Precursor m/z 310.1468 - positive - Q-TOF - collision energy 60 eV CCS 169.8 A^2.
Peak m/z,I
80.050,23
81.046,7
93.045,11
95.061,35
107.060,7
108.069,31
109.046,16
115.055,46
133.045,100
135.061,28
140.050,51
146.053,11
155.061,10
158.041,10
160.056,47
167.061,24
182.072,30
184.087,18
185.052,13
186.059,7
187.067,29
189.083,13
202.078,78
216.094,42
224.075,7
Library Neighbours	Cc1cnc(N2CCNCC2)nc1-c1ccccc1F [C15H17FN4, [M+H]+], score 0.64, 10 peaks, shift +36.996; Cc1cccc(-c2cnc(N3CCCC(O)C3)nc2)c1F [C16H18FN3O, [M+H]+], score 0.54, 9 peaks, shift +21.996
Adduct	[M+H]+
Formula	C17H16FN5
Groups	benzene ring; pyrimidine; aryl fluoride
Smiles	Cc1cc(CNc2ncc(C)c(-c3ccccc3F)n2)ncn1
Name	4-(2-fluorophenyl)-5-methyl-N-[(6-methylpyrimidin-4-yl)methyl]pyrimidin-2-amine
